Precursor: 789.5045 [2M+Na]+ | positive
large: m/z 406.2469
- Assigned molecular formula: C23H33N3O2
- Which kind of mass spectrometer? Bruker timsTOF Pro 2
- Collision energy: 20/40/60 eV combined
- CCS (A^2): 281.1
